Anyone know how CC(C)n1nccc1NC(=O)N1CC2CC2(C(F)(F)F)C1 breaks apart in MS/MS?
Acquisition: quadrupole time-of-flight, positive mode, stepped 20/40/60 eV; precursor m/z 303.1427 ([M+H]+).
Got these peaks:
- [77.020,0.02]
- [82.041,0.09]
- [83.030,0.07]
- [85.045,0.04]
- [92.050,0.03]
- [95.030,0.03]
- [103.036,0.17]
- [110.035,0.67]
- [112.056,0.16]
- [115.036,0.07]
- [132.062,0.31]
- [135.042,0.03]
- [152.073,0.93]
- [261.097,1.00]
- [303.144,0.35]
